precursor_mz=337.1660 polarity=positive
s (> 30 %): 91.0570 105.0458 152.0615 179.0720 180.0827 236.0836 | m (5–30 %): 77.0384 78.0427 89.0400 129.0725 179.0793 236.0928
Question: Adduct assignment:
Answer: [M+H]+
Question: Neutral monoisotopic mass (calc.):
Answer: 336.1586
Question: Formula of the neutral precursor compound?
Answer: C19H20N4O2
Question: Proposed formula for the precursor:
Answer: C19H21N4O2+
Question: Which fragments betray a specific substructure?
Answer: 77.0384 = phenyl
Question: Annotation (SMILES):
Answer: O=C(NC1CCOCC1)c1ccc(Cn2nnc3ccccc32)cc1
Question: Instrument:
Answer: Bruker timsTOF Pro 2
Question: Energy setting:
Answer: 40 eV
Question: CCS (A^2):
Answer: 191.7
